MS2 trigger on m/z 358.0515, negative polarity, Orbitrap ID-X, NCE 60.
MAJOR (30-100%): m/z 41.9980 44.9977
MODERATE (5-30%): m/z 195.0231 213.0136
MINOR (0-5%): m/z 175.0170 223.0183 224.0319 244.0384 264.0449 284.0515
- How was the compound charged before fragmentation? [M+HCOO]-
- Suggest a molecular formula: C12H9F6NO2
- Do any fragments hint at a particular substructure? 41.9980 = cyanate
- Structure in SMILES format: CC1NC(=O)OC1c1cc(C(F)(F)F)cc(C(F)(F)F)c1
